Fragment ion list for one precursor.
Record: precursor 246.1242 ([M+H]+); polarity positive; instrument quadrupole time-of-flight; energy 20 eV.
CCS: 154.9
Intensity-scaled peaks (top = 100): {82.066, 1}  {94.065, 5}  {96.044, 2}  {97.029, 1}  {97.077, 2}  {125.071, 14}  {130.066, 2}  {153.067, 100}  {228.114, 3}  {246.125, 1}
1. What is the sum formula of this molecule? C13H15N3O2
2. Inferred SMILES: c1ccc(NC(=O)CCCc2nc(C)no2)cc1
